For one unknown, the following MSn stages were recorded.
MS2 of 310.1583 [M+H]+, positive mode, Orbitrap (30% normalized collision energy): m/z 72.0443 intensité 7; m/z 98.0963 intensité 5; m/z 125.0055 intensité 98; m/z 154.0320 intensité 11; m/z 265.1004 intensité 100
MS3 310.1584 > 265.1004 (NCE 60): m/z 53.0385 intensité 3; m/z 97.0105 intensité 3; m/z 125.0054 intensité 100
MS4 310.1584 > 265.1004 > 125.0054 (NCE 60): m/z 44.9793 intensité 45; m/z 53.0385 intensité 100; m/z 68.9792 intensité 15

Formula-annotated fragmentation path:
C15H24N3O2S+ -(C2H7N)-> C13H17N2O2S+ -(C7H12N2O)-> C6H5OS+
Question: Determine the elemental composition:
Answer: C15H23N3O2S
Question: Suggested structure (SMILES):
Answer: Cc1csc(C(=O)NCC2CCN(C(=O)N(C)C)CC2)c1
